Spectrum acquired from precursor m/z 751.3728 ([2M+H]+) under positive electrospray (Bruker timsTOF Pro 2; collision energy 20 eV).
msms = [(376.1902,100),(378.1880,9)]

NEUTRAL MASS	375.1826
FORMULA	C19H26ClN5O
